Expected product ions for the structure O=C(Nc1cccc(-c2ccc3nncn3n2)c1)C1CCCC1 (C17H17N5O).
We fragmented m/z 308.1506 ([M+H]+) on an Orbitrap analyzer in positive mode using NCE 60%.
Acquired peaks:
mz: 308.1505 222.0773 212.0929 185.0820 160.1116 128.0617 120.0440 110.0596 106.0647 97.0644 92.0491 69.0695 67.0538 66.0335 65.0382
Rel. Int.: 0.04 0.08 0.19 0.02 0.02 0.03 0.02 0.08 0.03 0.12 0.14 1.00 0.02 0.03 0.05
ion: [C17H18N5O+] [C12H8N5+] [C11H10N5+] - [C11H14N+] - [C7H6NO+] [C6H8NO+] [C7H8N+] [C6H9O+] [C6H6N+] [C5H9+] [C5H7+] [C4H4N+] [C5H5+]
